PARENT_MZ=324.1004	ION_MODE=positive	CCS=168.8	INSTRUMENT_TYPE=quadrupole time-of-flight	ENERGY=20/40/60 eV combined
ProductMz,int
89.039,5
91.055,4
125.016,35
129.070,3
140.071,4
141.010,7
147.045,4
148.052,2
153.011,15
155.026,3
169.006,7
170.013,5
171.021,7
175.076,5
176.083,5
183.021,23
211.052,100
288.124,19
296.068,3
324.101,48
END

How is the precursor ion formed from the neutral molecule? [M+H]+
Monoisotopic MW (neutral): 323.0924
Peak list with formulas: 211.052 C11H12ClO2+, 183.021 C9H8ClO2+, 125.016 C7H6Cl+
Diagnostic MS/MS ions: 125.016 = chlorobenzyl; 91.055 = benzyl/tropylium
Formula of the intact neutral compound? C16H18ClNO4
RDBE: 8
Which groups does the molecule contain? imide; benzene ring; aryl chloride
Name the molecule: 1-[2-(9-chloro-3,4-dihydro-2H-1,5-benzodioxepin-7-yl)ethyl]-3-methylpyrrolidine-2,5-dione
Output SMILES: CC1CC(=O)N(CCc2cc(Cl)c3c(c2)OCCCO3)C1=O
